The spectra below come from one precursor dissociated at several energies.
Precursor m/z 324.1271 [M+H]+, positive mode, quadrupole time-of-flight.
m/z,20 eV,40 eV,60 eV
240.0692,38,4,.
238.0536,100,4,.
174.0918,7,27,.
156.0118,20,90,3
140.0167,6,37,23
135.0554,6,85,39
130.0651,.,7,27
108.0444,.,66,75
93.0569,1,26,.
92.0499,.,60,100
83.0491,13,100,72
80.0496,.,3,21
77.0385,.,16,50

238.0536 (C11H12NO3S+) rules the low-energy spectrum, and 92.0499 (C6H6N+) rules the high-energy one.
Fragments: 240.0692 C11H14NO3S+; 238.0536 C11H12NO3S+; 174.0918 C11H12NO+; 156.0118 C6H6NO2S+; 140.0167 C6H6NOS+; 130.0651 C9H8N+; 93.0569 C6H7N+; 92.0499 C6H6N+
Formula: C16H21NO4S
Smiles: CC1CC1C(=O)Nc1ccc(S(=O)(=O)CC2CCCO2)cc1
